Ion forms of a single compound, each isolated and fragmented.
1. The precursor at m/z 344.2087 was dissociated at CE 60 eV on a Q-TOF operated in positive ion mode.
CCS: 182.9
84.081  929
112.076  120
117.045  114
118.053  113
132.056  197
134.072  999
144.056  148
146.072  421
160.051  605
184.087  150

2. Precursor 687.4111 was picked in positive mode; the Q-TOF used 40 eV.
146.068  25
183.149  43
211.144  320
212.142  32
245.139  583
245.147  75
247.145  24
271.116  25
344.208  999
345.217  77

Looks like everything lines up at 343.2014 from 344.2087 as [M+H]+; 343.2019 from 687.4111 as [2M+H]+ neutral.
{"formula": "C18H25N5O2", "fragments": "from the [M+H]+ precursor, 160.051 C8H6N3O+, 146.072 C8H8N3+, 134.072 C7H8N3+, 132.056 C7H6N3+, 84.081 C5H10N+", "smiles": "CC(C)CNC(=O)N1CCCC(C(=O)Nc2cccc3[nH]cnc23)C1"}
